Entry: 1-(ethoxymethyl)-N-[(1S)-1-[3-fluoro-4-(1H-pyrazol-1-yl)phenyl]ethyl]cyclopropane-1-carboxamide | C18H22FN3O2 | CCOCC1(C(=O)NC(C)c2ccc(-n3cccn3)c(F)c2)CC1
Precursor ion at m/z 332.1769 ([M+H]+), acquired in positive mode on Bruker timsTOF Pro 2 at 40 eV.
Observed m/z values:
189.083 100 C11H10FN2+
162.072 10
142.066 7
169.077 6
174.060 5 C10H7FN2+
115.055 4
148.057 4 C9H7FN+
135.060 3
168.069 2
83.050 2 C5H7O+
